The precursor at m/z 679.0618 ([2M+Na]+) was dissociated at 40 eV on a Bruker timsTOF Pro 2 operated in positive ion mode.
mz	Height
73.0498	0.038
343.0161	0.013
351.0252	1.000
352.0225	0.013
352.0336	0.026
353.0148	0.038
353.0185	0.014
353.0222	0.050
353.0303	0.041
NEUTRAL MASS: 328.0352
FORMULA: C13H13FN2O3S2
PRECURSOR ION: C26H26F2N4NaO6S4+
